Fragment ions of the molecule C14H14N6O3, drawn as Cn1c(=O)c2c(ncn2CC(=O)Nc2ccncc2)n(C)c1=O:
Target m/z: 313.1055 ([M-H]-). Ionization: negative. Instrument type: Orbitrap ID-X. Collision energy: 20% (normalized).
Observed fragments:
136.0518:5 179.0576:43 193.0733:4 313.1063:100
